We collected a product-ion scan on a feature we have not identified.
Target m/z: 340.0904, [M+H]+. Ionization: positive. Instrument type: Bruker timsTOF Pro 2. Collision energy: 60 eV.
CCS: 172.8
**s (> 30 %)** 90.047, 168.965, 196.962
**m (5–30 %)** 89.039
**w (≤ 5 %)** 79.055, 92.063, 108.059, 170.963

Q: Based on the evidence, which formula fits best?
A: C16H22BrNO2
Q: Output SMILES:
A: Cc1ccc(Br)c(C(=O)NCCC2CCOC(C)C2)c1
